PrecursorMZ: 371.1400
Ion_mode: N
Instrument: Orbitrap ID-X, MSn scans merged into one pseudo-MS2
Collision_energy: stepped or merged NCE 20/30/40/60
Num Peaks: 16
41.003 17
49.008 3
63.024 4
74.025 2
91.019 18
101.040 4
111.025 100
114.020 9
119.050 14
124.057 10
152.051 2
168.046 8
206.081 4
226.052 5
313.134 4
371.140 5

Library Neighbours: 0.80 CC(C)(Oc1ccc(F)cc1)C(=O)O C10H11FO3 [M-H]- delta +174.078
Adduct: [M-H]-
Formula: C20H21FN2O4
Fragments: 168.046 C8H7FNO2-, 124.057 C7H7FN-, 119.050 C8H7O-, 114.020 C4H4NO3-, 111.025 C6H4FO-, 91.019 C6H3O-, 63.024 C5H3-, 41.003 C2HO-
Groups: amide; benzene ring; morpholine; aryl fluoride
Smiles: O=C(CNC(=O)COc1ccc(F)cc1)N1CCOC(c2ccccc2)C1
